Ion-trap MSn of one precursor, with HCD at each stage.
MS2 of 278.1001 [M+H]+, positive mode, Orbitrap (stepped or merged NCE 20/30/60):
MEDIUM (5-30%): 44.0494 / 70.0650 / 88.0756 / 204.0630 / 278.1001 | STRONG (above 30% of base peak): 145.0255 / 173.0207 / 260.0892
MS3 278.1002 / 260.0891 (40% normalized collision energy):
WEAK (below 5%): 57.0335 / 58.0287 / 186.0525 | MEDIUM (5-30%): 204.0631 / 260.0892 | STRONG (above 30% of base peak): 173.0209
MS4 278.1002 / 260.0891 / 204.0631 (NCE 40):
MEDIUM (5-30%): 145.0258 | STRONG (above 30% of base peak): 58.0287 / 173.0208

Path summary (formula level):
C12H15F3NO3+, minus H2O gives C12H13F3NO2+, minus C3H4O gives C9H9F3NO+
Formula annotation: C12H14F3NO3. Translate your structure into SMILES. c1cc(C(F)F)c(F)cc1C(=O)N(C)CC(O)CO.
